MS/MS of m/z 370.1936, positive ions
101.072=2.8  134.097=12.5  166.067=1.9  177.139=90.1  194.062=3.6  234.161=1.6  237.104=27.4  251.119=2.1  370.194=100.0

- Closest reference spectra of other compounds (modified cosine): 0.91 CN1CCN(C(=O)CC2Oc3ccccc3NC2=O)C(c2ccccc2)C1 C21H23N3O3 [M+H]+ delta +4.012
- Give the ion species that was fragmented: [M+H]+
- Possible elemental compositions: C22H28NO2P (+1.5 ppm), C21H24FN3O2 (+2.9 ppm), C14H32N3O4PS (+3.3 ppm), C17H30ClF2NO3 (-5.2 ppm); 49 CHNOPSFCl formulas within 10 ppm
- Deduce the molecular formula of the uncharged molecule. C21H24FN3O2
- What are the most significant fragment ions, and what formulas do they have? 237.104 C12H14FN2O2+; 194.062 C10H9FNO2+; 134.097 C9H12N+
- Best-matching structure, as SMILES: CN1CCN(C(=O)CNC(=O)Cc2cccc(F)c2)C(c2ccccc2)C1
- Common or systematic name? 2-(3-fluorophenyl)-N-[2-(4-methyl-2-phenylpiperazin-1-yl)-2-oxoethyl]acetamide
- Instrument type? Bruker timsTOF Pro 2
- Collision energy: 20 eV
- CCS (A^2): 187.2
